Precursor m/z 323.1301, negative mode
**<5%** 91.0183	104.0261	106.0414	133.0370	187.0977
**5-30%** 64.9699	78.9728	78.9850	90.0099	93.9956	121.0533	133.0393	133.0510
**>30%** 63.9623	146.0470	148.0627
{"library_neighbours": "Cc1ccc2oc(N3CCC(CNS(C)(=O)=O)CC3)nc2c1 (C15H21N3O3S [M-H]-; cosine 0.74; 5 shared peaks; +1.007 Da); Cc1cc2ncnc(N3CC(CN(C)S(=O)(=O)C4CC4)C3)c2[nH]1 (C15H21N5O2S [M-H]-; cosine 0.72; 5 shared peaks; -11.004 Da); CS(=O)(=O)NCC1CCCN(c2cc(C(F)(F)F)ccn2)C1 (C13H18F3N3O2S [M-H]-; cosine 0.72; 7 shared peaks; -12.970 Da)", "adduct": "[M-H]-", "formula": "C13H20N6O2S", "precursor_ion": "C13H19N6O2S-", "smiles": "Cn1ncc2c(N3CCCC(CNS(C)(=O)=O)C3)ncnc21", "instrument": "Bruker timsTOF Pro 2", "collision_energy": "60 eV", "ccs": "178.6"}
